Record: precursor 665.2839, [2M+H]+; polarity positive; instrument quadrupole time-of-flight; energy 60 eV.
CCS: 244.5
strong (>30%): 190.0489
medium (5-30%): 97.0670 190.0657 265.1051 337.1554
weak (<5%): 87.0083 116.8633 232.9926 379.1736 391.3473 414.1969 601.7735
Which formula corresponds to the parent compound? C17H20N2O5. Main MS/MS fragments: 190.0489 C10H8NO3+. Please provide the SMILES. CC1Oc2c(cccc2C(=O)N2CC(C(=O)O)CCC2C)NC1=O.
